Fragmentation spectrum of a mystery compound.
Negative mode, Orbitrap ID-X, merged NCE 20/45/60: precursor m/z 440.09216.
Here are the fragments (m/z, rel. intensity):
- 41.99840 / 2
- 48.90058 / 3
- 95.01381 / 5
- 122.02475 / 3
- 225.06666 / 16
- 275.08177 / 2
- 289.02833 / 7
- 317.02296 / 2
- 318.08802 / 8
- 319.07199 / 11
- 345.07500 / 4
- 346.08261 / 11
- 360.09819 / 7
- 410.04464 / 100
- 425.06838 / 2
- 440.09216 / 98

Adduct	[M-H]-
Formula	C21H19N3O6S
Smiles	COc1ccc(OC)c(NS(=O)(=O)c2ccc3c(c2)C(=O)N(C)c2ncccc2O3)c1
